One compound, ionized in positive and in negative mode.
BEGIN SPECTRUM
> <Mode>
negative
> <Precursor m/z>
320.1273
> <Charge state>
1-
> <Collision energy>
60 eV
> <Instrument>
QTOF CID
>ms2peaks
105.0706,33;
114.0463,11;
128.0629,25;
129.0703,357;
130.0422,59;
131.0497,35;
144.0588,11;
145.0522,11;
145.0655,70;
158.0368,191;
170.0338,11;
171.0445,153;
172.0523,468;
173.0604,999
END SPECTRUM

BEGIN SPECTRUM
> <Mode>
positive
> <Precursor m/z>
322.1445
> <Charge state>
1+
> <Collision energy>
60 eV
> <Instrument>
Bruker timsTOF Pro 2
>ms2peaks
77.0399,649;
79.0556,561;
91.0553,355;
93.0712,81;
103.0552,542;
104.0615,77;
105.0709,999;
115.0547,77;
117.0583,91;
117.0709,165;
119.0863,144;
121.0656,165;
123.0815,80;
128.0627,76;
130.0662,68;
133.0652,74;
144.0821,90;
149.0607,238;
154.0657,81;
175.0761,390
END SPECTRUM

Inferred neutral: 321.1346 from 320.1273 as [M-H]-; 321.1372 from 322.1445 as [M+H]+
Molecular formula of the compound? C20H19NO3. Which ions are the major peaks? from the [M+H]+ precursor, 175.0761 C11H11O2+, 105.0709 C8H9+, 103.0552 C8H7+, 91.0553 C7H7+, 77.0399 C6H5+. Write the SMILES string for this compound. Cc1cccc(C)c1NC(=O)c1cc(=O)c2ccc(C)c(C)c2o1.
